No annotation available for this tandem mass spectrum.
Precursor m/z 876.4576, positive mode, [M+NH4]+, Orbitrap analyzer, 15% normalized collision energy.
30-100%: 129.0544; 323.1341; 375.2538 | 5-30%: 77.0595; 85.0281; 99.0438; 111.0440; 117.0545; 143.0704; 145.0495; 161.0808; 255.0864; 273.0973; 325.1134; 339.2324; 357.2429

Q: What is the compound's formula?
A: C42H66O18
Q: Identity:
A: Thevetin B
Q: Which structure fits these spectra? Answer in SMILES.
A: O1C(CO)C(O)C(O)C(O)C1OCC1OC(OC2C(C)OC(OC3CCC4(C)C(CCC5C4CCC4(C)C(C6=CC(=O)OC6)CCC54O)C3)C(O)C2OC)C(O)C(O)C1O
